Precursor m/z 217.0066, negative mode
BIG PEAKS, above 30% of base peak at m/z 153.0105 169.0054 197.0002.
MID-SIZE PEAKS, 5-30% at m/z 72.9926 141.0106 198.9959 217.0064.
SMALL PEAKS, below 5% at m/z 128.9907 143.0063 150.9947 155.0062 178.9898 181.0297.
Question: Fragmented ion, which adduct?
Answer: [M-H]-
Question: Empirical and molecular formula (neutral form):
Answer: C9H8ClFO3
Question: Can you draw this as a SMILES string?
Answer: O=C(O)C(O)Cc1c(F)cccc1Cl
Question: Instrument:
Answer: Orbitrap ID-X
Question: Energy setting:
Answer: 15% (normalized)
